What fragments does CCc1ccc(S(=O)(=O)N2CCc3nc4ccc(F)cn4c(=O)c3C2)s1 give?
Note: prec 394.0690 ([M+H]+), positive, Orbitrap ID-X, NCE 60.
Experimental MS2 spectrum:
**ABUNDANT** 149.0508 191.0613
**LESS ABUNDANT** 55.0177 99.0261 114.0348 127.0211 137.0508 163.0665 174.9883 218.0725
**LOW ABUNDANCE** 58.9949 67.0540 95.0489 111.0259 162.0587 164.0744 175.0665 190.0775 192.0687 203.0615
